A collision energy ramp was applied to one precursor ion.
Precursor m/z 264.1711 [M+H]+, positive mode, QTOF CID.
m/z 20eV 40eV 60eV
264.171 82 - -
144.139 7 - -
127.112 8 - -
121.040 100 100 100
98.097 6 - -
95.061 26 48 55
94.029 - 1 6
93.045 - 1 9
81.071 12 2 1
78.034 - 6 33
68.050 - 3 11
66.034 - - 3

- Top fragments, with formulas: 121.040 C6H5N2O+, 95.061 C5H7N2+, 81.071 C6H9+, 78.034 C5H4N+, 68.050 C4H6N+
- From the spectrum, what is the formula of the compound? C14H21N3O2
- Identify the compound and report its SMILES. CCOC1CC(NC(=O)Nc2cccnc2)C1(C)C
